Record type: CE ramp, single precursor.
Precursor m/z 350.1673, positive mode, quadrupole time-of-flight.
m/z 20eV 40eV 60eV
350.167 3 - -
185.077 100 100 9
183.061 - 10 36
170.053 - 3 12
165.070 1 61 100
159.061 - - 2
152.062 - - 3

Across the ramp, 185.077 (C13H10F+) is the base peak at the low end and 165.070 (C13H9+) at the high end.
ADDUCT: [M+H]+
FRAGMENTS: 185.077 C13H10F+; 183.061 C13H8F+; 165.070 C13H9+
FORMULA: C21H20FN3O
SMILES: c12[nH]cnc1C(C(=O)NC(c1ccccc1)c1ccc(F)cc1)CCC2
